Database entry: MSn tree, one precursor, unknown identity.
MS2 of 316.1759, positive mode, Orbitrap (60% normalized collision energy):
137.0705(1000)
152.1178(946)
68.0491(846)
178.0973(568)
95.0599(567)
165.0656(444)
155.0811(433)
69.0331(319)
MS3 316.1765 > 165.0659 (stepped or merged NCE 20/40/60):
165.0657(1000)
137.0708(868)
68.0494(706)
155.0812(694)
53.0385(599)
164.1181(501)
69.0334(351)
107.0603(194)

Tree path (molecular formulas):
C16H22N5O2+ -(C8H13N3)-> C8H9N2O2+
Q: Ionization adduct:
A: [M+H]+
Q: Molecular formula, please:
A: C16H21N5O2
Q: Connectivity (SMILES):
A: Cc1cnn(CC2CN(C(=O)Cn3cnc(C)c(C)c3=O)C2)c1
